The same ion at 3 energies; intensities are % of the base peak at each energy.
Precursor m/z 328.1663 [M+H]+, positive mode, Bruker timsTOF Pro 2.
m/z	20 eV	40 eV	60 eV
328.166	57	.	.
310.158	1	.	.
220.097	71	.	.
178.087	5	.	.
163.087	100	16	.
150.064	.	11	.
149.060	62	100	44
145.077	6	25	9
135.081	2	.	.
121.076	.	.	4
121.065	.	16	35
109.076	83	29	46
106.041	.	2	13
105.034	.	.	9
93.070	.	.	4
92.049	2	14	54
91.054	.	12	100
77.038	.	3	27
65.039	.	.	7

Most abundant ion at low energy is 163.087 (C9H11N2O+); at high energy it is 91.054 (C7H7+).
formula: C18H21N3O3
smiles: COc1cc(C(=O)NCCC(=O)Nc2ccc(C)cn2)ccc1C
name: 3-[(3-methoxy-4-methylphenyl)formamido]-N-(5-methylpyridin-2-yl)propanamide
